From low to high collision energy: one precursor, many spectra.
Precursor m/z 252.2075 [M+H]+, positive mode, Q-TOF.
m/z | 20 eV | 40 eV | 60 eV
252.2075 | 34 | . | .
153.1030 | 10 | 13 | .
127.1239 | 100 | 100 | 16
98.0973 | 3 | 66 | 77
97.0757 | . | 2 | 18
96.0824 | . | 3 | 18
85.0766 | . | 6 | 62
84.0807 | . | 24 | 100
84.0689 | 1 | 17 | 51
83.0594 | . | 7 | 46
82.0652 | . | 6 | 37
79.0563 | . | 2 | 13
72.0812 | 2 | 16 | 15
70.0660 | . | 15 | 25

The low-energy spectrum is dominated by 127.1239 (C7H15N2+), the high-energy spectrum by 84.0807 (C5H10N+).
Question: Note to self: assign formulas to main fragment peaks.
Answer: 153.1030 C8H13N2O+; 127.1239 C7H15N2+; 98.0973 C6H12N+; 97.0757 C5H9N2+; 96.0824 C6H10N+; 85.0766 C4H9N2+; 84.0807 C5H10N+; 84.0689 C4H8N2+
Question: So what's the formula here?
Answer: C14H25N3O
Question: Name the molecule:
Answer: 4-cyclopropyl-N-[(1-ethylcyclopropyl)methyl]piperazine-1-carboxamide
Question: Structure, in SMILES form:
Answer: CCC1(CNC(=O)N2CCN(C3CC3)CC2)CC1
